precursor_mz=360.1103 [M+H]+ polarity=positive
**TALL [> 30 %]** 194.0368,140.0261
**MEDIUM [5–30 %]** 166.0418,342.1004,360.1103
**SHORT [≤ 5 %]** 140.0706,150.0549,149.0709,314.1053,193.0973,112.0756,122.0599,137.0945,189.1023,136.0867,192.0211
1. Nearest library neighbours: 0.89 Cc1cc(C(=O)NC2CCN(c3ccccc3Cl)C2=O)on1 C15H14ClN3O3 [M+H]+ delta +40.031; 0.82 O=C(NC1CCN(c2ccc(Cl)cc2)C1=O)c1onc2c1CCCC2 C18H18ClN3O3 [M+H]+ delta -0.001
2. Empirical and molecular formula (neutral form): C18H18ClN3O3
3. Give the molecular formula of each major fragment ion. 342.1004 C18H17ClN3O2+; 194.0368 C10H9ClNO+; 166.0418 C9H9ClN+; 140.0261 C7H7ClN+
4. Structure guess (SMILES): c1cccc(Cl)c1N1CCC(NC(=O)c2onc3c2CCCC3)C1=O
5. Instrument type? Orbitrap ID-X
6. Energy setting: NCE 30
